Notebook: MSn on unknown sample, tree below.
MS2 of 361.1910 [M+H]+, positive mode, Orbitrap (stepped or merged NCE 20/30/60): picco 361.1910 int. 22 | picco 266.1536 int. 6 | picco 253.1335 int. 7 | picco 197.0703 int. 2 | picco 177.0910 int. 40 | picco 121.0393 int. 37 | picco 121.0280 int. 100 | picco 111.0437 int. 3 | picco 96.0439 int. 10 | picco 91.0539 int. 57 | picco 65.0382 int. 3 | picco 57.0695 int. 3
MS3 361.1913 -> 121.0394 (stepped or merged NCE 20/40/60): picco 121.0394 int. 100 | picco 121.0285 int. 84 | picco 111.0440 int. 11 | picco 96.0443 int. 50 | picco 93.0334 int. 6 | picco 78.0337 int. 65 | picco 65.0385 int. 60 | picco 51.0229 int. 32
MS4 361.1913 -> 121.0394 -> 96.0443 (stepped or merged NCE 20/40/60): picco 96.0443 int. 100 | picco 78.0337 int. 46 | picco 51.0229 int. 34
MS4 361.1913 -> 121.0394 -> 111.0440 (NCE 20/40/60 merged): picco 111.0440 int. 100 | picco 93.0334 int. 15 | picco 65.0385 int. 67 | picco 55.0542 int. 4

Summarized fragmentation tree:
C23H25N2O2+ -(C17H20O)-> C6H5N2O+
Formula	C23H24N2O2
Smiles	CC(C)COc1ccc(C(=O)N(Cc2ccccc2)c2ccccn2)cc1
